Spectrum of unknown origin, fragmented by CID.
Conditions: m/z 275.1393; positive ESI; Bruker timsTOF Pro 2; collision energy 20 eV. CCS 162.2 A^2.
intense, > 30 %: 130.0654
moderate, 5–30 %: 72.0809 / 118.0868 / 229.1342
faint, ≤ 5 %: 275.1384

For [M+H]+ the neutral molecule weighs 275.1393 - 1.0073 = 274.1320.
Candidates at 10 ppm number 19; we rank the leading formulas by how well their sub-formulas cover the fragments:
C15H18N2O3 +1.0 ppm, 100%
C8H15FN8O2 +6.7 ppm, 100%
C13H15FN6 -8.0 ppm, 88%
C12H19FN2O4 -3.1 ppm, 36%
C9H19N6O2P +4.8 ppm, 36%
Coverage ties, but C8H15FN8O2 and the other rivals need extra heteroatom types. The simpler C15H18N2O3 is right (+1.0 ppm; RDBE 8).
Fragment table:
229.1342 C14H17N2O+, loss of formic acid (or H2O + CO) (CH2O2)
130.0654 C9H8N+, loss of C6H11NO3; indolylmethyl (quinolinium)
118.0868 C5H12NO2+, loss of C10H7NO
72.0809 C4H10N+, loss of C11H9NO3; valine immonium
Q: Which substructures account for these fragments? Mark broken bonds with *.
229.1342 *C(NC(=O)Cc1c[nH]c2ccccc12)C(C)C
130.0654 *Cc1c[nH]c2ccccc12
118.0868 *NC(C(=O)O)C(C)C
72.0809 *NC(*)C(C)C
Biosynthesis-based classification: Amino acids and Peptides > Small peptides > Dipeptides
What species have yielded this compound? Solanum lycopersicum
Final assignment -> 2-[2-(1H-indol-3-yl)acetamido]-3-methylbutanoic acid, C15H18N2O3, CC(C)C(NC(=O)Cc1c[nH]c2ccccc12)C(=O)O
